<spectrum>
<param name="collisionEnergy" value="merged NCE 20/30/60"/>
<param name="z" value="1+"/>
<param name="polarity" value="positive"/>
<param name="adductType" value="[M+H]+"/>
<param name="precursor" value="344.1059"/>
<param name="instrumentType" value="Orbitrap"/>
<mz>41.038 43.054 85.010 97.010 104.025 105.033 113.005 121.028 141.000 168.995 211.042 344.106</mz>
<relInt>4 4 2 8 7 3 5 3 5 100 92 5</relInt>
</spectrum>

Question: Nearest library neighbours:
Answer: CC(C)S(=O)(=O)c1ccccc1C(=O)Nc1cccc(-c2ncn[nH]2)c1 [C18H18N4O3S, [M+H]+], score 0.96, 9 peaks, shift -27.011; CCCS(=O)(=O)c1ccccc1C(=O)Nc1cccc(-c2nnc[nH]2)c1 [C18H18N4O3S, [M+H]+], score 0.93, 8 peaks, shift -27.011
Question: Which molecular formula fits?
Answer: C17H17N3O3S
Question: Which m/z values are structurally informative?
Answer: 105.033 = benzoyl
Question: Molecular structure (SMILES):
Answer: CCCS(=O)(=O)c1ccccc1C(=O)Nc1nc2ccccc2[nH]1
